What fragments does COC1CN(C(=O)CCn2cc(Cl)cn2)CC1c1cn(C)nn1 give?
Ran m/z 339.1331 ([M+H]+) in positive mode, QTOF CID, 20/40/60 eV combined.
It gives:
Product m/z: 82.0659, 94.0658, 108.0689, 126.0920, 157.0168, 183.1245, 237.1353, 339.1343
int: 8, 10, 22, 13, 83, 47, 100, 14
ion: C5H8N+, C6H8N+, C6H8N2+, C7H12NO+, C6H6ClN2O+, C8H15N4O+, C11H17N4O2+, C14H20ClN6O2+
